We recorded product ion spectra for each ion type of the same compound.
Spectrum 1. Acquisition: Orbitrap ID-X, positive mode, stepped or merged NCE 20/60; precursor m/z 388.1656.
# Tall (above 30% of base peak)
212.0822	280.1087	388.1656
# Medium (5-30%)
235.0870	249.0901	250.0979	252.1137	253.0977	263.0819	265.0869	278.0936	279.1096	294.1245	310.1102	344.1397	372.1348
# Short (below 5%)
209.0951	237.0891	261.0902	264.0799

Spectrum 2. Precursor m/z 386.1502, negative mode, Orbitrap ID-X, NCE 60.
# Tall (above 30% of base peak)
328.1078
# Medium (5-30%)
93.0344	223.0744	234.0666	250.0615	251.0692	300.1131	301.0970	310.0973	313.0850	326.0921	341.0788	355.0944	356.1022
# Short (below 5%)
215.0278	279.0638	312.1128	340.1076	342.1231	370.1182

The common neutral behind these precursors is 387.1583 from 388.1656 as [M+H]+, 387.1575 from 386.1502 as [M-H]-.
{"formula": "C23H21N3O3", "fragments": "from the [M-H]- precursor, 356.1022 C21H14N3O3-, 355.0944 C21H13N3O3-, 328.1078 C20H14N3O2-, 326.0921 C20H12N3O2-, 310.0973 C20H12N3O-", "name": "APS-2-79", "smiles": "COc1cc2ncnc(Nc3ccc(Oc4ccccc4)cc3C)c2cc1OC"}
